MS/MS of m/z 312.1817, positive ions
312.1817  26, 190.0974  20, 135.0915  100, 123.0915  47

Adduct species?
[M+H]+
Monoisotopic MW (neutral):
311.1746
Which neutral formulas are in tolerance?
C17H21N5O (-0.6 ppm), C17H29NS2 (+0.9 ppm), C9H23ClFN9 (-1.5 ppm), C16H25NO5 (+3.7 ppm); 10 CHNOPSFCl formulas within 5 ppm
Candidate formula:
C17H21N5O
Structure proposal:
CN(C)c1ncccc1CNC(=O)c1ncnc2c1CCCC2
Which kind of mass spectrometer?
Orbitrap ID-X
Collision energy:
NCE 20%
